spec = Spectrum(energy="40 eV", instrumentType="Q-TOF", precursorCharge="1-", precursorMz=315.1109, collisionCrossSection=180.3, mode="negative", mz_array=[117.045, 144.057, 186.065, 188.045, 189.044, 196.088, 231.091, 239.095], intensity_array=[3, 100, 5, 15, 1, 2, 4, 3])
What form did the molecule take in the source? [M-H]-
Neutral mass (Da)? 316.1172
Identify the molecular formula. C15H16N4O4
Give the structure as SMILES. O=C(O)CC1CN(C(=O)c2ccc(-n3cncn3)cc2)CCO1
